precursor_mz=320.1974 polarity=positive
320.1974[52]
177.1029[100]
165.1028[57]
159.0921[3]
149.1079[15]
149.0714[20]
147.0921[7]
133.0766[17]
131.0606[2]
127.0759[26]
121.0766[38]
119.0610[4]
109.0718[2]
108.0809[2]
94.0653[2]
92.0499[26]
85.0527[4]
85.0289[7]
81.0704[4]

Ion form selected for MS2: [M+H]+. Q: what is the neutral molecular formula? C17H25N3O3. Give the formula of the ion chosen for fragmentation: C17H26N3O3+. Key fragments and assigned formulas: 177.1029 C10H13N2O+; 165.1028 C9H13N2O+; 127.0759 C7H11O2+; 121.0766 C7H9N2+; 92.0499 C6H6N+. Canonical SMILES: O=C(CCC1CCCO1)NCc1cccnc1N1CCOCC1. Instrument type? Bruker timsTOF Pro 2. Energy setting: stepped 20/40/60 eV. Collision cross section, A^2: 173.4.
